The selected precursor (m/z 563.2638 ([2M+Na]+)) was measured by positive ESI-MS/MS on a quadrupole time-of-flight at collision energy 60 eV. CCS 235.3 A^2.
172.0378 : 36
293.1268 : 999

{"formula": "C16H18N2O2", "rdbe": "9", "groups": "amide; benzene ring; pyridine", "smiles": "CCN(C(=O)Cn1cccc(C)c1=O)c1ccccc1"}
